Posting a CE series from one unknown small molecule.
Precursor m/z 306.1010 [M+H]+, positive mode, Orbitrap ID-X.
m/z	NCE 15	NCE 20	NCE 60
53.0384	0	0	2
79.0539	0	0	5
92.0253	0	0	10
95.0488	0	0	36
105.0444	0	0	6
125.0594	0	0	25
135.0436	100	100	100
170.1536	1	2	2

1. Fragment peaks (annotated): 135.0436 C8H7O2+; 95.0488 C6H7O+
2. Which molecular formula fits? C13H15N5O2S
3. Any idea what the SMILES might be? C1(c2nn[nH]n2)CSCCN1C(=O)c1ccc(OC)cc1
